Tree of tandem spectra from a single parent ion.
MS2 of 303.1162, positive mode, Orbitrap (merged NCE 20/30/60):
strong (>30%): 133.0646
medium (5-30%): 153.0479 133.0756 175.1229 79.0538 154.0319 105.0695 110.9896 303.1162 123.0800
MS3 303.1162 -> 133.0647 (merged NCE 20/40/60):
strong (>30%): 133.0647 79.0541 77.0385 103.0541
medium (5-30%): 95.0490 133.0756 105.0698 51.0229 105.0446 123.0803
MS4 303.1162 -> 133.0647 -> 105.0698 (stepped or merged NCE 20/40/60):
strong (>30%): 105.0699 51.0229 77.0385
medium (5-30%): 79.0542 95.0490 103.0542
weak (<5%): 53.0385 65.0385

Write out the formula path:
C16H19N2O2S+ -(C7H10N2OS)-> C9H9O+ -(CO)-> C8H9+
Q: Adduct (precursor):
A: [M+H]+
Q: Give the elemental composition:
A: C16H18N2O2S
Q: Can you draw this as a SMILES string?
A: CCc1ccc(C(=O)NCCNC(=O)c2cccs2)cc1
Q: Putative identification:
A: N-(2-{[(4-ethylphenyl)carbonyl]amino}ethyl)thiophene-2-carboxamide
